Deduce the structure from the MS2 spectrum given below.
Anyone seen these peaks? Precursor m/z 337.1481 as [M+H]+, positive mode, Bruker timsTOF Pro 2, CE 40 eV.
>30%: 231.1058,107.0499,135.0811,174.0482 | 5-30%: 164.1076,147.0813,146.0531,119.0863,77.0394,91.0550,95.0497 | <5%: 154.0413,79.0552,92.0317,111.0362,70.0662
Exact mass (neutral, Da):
336.1398
What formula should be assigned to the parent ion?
C16H19F2N4O2+
What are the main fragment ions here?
231.1058 C9H13F2N4O+; 174.0482 C6H6F2N3O+; 146.0531 C5H6F2N3+
Ion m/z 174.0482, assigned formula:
C6H6F2N3O+
Determine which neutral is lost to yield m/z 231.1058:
C7H6O
Anyone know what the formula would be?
C16H18F2N4O2
Count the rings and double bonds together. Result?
9
What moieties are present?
urea, benzene ring, pyrazole
Identify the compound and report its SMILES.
CC1COc2ccccc2CN1C(=O)Nc1cnn(CC(F)F)c1
